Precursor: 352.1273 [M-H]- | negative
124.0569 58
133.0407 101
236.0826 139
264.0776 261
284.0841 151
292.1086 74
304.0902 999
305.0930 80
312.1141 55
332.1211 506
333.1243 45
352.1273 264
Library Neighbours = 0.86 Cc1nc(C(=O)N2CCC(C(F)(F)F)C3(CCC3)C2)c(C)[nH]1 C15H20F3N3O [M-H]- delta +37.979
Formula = C17H18F3N3O2
Precursor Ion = C17H17F3N3O2-
Fragments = 332.1211 C17H16F2N3O2-; 304.0902 C15H12F2N3O2-; 284.0841 C15H11FN3O2-
Neutral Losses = FH (hydrogen fluoride) to 332.1211
Smiles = O=C(c1cc(-c2ccco2)[nH]n1)N1CCC(C(F)(F)F)C2(CCC2)C1
Instrument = Bruker timsTOF Pro 2
Collision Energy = 40 eV
Ccs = 180.5
